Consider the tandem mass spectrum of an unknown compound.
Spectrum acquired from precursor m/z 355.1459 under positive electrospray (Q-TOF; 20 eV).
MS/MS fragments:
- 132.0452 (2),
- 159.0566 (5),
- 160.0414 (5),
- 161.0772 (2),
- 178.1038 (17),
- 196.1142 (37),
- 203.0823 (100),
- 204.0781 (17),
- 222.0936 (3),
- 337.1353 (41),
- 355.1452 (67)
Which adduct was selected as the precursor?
[M+H]+
Top-ranked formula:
C20H19FN2O3
What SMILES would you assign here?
Cc1cc(C2CN(C(=O)Cc3noc4ccccc34)CCO2)ccc1F
